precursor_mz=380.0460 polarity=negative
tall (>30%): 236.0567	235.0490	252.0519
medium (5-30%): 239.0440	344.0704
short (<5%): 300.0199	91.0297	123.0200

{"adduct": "[M+Cl]-", "formula": "C14H14F3N3O2S", "rdbe": "8", "smiles": "CN(C)S(=O)(=O)c1ccc(Nc2cccc(C(F)(F)F)c2)nc1", "name": "N,N-dimethyl-6-[3-(trifluoromethyl)anilino]-3-pyridinesulfonamide", "instrument": "Orbitrap ID-X", "collision_energy": "NCE 60%"}
